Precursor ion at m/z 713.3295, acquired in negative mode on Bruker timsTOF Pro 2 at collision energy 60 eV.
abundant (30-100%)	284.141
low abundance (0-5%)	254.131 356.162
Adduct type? [2M-H]-. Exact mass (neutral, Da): 357.1689. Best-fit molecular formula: C19H23N3O4. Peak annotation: 284.141 C16H18N3O2-. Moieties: carboxylic acid, amide, benzene ring, pyrazole. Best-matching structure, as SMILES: Cc1nn(CCC(=O)O)c(C)c1NC(=O)c1cccc(C2CCOC2)c1.
